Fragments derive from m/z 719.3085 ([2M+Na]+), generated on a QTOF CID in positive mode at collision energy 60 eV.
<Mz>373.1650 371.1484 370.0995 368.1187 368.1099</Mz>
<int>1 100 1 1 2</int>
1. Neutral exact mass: 348.1586
2. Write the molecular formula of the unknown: C20H20N4O2
3. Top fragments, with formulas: 371.1484 C20H20N4NaO2+
